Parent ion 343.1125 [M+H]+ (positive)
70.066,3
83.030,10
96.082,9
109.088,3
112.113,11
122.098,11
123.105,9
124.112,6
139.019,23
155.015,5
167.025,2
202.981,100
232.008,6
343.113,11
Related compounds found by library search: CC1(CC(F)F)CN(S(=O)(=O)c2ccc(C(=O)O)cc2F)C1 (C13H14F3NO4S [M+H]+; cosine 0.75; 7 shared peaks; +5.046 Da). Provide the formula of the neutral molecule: C15H19FN2O4S. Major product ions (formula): 202.981 C7H4FO4S+; 139.019 C7H4FO2+; 112.113 C7H14N+. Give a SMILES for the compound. CN1CCC2(CC1)CCN2S(=O)(=O)c1ccc(C(=O)O)cc1F. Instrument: Bruker timsTOF Pro 2. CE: 40 eV. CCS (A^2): 173.5.
